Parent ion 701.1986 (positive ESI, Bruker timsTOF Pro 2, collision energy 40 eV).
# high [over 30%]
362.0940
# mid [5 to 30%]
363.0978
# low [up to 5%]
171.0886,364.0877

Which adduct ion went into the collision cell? [2M+Na]+. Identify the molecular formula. C18H17N3O2S. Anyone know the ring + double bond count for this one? 12. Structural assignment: O=C(Cc1coc(-c2cccs2)n1)N(Cc1ccccn1)C1CC1.
